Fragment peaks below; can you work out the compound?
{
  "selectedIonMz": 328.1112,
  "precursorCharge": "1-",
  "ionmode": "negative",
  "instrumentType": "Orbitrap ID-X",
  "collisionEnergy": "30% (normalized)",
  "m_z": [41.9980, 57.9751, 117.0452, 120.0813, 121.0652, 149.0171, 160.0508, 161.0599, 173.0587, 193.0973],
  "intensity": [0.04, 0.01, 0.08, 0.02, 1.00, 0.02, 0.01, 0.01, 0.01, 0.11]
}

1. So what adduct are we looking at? [M-H]-
2. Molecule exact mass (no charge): 329.1198
3. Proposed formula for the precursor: C17H18N3O2S-
4. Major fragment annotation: 193.0973 C10H13N2O2-, 121.0652 C8H9O-, 41.9980 CNO-
5. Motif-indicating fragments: 41.9980 = cyanate
6. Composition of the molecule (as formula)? C17H19N3O2S
7. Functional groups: amide; aniline nitrogen; benzene ring
8. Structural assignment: C(=O)(COc1cc(C)ccc1C)NNC(=S)Nc1ccccc1
